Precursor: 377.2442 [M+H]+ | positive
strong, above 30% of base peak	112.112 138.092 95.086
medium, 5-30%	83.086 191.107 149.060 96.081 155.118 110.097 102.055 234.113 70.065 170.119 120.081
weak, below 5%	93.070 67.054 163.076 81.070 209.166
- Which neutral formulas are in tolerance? C21H38ClFS (+0.7 ppm), C21H32N2O4 (+1.9 ppm), C12H31F3N8S (+6.6 ppm), C18H36N2O4S (-7.1 ppm), C24H34ClF (+9.6 ppm); 33 CHNOPSFCl formulas within 10 ppm
- Molecular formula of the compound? C21H32N2O4
- MS2 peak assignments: 191.107 C12H15O2+, 155.118 C8H15N2O+, 149.060 C9H9O2+, 138.092 C8H12NO+, 112.112 C7H14N+, 96.081 C6H10N+, 95.086 C7H11+, 83.086 C6H11+
- Structural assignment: COC1(C)CCCN(C(=O)NCC(C)(C)c2ccc3c(c2)OCCO3)CC1
- Instrument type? Bruker timsTOF Pro 2
- Energy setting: 40 eV
- Collision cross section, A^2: 188.4
